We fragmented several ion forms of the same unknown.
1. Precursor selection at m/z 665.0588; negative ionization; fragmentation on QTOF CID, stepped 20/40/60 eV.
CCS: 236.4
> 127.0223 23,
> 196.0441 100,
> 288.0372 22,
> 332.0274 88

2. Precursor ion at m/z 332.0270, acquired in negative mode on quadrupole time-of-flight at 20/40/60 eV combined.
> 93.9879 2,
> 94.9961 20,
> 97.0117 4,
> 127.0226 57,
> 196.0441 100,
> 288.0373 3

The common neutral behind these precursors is 333.0330 from 665.0588 as [2M-H]-, 333.0343 from 332.0270 as [M-H]-.
Formula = C12H15NO6S2
Fragments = from the [M-H]- precursor, 196.0441 C9H10NO2S-, 127.0226 C6H7OS-, 97.0117 C5H5S-, 94.9961 C5H3S-
Name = 4-[4-(methoxymethyl)thiophene-2-carbonyl]-1,1-dioxo-1lambda6-thiomorpholine-3-carboxylic acid
Smiles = COCc1csc(C(=O)N2CCS(=O)(=O)CC2C(=O)O)c1
